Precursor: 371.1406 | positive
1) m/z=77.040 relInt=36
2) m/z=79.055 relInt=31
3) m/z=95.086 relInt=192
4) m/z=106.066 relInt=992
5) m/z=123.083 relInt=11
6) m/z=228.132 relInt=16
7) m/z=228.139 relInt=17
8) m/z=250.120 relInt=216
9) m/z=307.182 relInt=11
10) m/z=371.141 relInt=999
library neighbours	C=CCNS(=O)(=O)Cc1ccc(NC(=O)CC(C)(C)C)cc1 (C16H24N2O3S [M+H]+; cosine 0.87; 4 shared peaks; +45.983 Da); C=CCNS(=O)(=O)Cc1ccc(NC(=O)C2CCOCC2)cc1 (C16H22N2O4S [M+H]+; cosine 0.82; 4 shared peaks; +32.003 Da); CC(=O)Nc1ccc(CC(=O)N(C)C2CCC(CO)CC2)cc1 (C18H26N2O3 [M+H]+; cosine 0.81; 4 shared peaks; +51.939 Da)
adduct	[M+Na]+
formula	C18H24N2O3S
diagnostic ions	77.040 = phenyl
rdbe	8
smiles	C=CCNS(=O)(=O)Cc1ccc(NC(=O)C2CC3CCC2C3)cc1
instrument	Bruker timsTOF Pro 2
collision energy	stepped 20/40/60 eV
ccs	189.0
